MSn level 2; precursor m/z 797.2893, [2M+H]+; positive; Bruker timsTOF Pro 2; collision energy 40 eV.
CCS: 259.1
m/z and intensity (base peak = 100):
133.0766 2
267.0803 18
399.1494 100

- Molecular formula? C20H22N4O3S
- Structure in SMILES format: Cc1nc2ccccc2n1CCNC(=O)c1ccc(N2CCCS2(=O)=O)cc1
